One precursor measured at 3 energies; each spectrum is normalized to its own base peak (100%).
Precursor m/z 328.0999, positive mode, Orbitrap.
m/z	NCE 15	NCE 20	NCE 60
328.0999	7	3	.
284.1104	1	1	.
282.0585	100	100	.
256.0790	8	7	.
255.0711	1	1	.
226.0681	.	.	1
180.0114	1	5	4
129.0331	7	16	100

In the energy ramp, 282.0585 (C16H12NO2S+) starts as the base peak and 129.0331 (C9H5O+) ends as it.
ADDUCT	[M+H]+
FRAGMENTS	282.0585 C16H12NO2S+; 129.0331 C9H5O+
FORMULA	C18H17NO3S
SMILES	CCOC(=O)c1c(NC(=O)C#Cc2ccccc2)sc(C)c1C
